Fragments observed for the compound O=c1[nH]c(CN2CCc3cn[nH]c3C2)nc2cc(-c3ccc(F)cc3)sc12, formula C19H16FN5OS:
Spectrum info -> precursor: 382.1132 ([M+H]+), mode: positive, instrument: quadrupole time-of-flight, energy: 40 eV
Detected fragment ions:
strong (>30%): 136.088
medium (5-30%): 107.061
weak (<5%): 80.050 [C5H6N+] 109.077 259.034 [C13H8FN2OS+] 288.060 [C14H11FN3OS+]
Collision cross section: 194.8
